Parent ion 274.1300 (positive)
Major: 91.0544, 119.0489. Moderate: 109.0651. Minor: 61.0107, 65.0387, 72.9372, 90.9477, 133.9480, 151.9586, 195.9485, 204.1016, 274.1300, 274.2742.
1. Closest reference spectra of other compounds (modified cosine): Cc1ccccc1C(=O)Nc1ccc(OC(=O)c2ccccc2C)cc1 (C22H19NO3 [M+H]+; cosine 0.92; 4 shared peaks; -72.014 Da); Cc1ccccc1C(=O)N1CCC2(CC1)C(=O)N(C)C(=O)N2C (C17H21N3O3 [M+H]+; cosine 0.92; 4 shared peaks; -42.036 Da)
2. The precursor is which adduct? [M+H]+
3. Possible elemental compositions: C13H15N5O2 (+0.5 ppm), C9H20FNO7 (+1.3 ppm), C10H19ClF3N3 (+2.8 ppm), C8H18F3N5S (-2.8 ppm), C7H21Cl2N7 (-3.0 ppm); 8 CHNOPSFCl formulas within 5 ppm
4. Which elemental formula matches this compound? C13H15N5O2
5. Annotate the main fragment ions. 119.0489 C8H7O+, 91.0544 C7H7+
6. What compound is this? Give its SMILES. Cc1ccc(C(=O)N2CCOC(c3nn[nH]n3)C2)cc1
7. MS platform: Orbitrap ID-X
8. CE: stepped or merged NCE 20/30/60
